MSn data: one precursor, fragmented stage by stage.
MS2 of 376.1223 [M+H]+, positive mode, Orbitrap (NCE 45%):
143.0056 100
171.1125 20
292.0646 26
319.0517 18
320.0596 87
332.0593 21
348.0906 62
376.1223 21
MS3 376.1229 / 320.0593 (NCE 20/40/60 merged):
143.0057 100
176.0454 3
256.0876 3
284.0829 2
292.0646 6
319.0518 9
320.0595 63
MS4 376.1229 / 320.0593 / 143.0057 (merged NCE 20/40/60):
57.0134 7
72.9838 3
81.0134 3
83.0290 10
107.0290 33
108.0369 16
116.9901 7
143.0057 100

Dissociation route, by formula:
C19H20ClFN3O2+, minus C4H8 gives C15H12ClFN3O2+, minus C8H7N3O2 gives C7H5ClF+
1. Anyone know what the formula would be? C19H19ClFN3O2
2. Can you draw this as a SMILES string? CCOc1cc2ncnc(NCc3c(F)cccc3Cl)c2cc1OCC
